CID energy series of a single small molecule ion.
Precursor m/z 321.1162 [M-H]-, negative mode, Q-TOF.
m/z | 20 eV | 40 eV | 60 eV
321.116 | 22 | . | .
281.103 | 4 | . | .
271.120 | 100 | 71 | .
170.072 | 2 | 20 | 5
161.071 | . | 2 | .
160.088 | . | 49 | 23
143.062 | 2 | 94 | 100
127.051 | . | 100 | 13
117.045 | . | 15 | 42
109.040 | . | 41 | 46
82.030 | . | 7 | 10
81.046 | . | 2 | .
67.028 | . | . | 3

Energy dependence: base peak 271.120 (C14H15N4O2-) at low CE -> 143.062 (C9H7N2-) at high CE.
{"fragments": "271.120 C14H15N4O2-, 170.072 C10H8N3-, 160.088 C9H10N3-, 143.062 C9H7N2-, 127.051 C5H7N2O2-, 117.045 C7H5N2-, 109.040 C5H5N2O-, 82.030 C4H4NO-", "formula": "C15H16F2N4O2", "smiles": "CC(NC(=O)C1CCC(=O)N1)c1nc2ccccc2n1C(F)F"}
